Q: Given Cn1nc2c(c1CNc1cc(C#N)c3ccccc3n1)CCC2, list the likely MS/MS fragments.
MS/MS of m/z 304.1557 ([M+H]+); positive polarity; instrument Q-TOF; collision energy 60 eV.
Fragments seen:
# Peak m/z | Abund
77.039 | 9.1
80.050 | 6.9
91.055 | 12.4
93.058 | 9.2
94.066 | 18.3
95.062 | 17.6
106.066 | 25.7
107.070 | 17.9
108.081 | 5.0
119.061 | 12.6
120.068 | 10.4
123.092 | 9.0
126.034 | 4.6
135.092 | 100.0
153.045 | 30.1
182.072 | 6.1
CCS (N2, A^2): 174.8
